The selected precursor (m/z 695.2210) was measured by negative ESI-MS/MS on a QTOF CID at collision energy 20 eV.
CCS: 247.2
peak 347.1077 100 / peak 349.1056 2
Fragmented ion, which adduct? [2M-H]-. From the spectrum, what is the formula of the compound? C17H20N2O4S.
